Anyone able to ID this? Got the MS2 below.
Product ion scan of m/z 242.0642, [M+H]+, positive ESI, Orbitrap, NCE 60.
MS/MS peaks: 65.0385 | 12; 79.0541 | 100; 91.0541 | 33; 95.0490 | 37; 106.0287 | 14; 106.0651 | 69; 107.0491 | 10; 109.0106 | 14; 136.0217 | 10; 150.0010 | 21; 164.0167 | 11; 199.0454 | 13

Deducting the [M+H]+ adduct from the precursor gives 242.0642 - 1.0073 = 241.0569 Da.
Within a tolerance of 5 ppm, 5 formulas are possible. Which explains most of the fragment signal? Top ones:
C11H12FNO2S -1.5 ppm, 100%
C6H13ClFN5S +2.1 ppm, 78%
C9H6F3N5 -2.5 ppm, 62%
C8H10F3NO4 +3.0 ppm, 57%
C14H11NOS +3.3 ppm, 100%
Fragment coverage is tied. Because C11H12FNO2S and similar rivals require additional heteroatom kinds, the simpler C14H11NOS is chosen (+3.3 ppm; RDBE 10).
Proposed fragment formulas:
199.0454 C12H9NS+, loss of C2H3O
150.0010 C7H4NOS+, loss of C7H8
91.0541 C7H7+, loss of C7H5NOS
79.0541 C6H7+, loss of C8H5NOS
Fragment-to-structure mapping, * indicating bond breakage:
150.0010 *n1sc2ccccc2c1=O
91.0541 *c1ccc(C)cc1
79.0541 *c1ccc(*)cc1
Likely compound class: Benzothiazoles
Which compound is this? PBIT, C14H11NOS, SMILES Cc1ccc(-n2sc3ccccc3c2=O)cc1.
